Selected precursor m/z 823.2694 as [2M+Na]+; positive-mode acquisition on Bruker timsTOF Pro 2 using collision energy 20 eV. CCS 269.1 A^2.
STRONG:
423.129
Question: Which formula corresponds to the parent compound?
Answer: C22H19F3N2O2
